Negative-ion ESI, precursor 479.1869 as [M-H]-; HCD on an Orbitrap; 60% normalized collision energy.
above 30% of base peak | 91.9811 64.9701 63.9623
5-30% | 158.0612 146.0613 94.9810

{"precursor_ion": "C24H27N6O3S-", "formula": "C24H28N6O3S", "groups": "tertiary amine; aniline nitrogen; sulfonamide; benzene ring; indole; pyrimidine", "smiles": "Cc1cc2cc(Oc3ccnc(Nc4cccc(CS(=O)(=O)NCCN(C)C)c4)n3)ccc2[nH]1", "name": "Sulfatinib"}
